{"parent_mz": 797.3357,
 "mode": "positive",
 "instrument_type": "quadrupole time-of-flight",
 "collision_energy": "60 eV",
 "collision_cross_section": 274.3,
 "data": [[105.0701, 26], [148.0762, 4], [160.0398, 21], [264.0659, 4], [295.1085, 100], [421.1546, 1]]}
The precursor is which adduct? [2M+H]+
Neutral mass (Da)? 398.1630
Elemental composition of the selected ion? C50H45N4O6+
Annotate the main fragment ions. 295.1085 C17H15N2O3+; 264.0659 C16H10NO3+; 160.0398 C9H6NO2+; 148.0762 C9H10NO+; 105.0701 C8H9+
Calculated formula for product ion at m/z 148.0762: C9H10NO+
Write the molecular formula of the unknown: C25H22N2O3
How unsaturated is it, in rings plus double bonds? 16
Which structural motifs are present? amide; imide; benzene ring
Enter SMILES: CC(c1ccccc1)N(C)C(=O)c1ccc(CN2C(=O)c3ccccc3C2=O)cc1
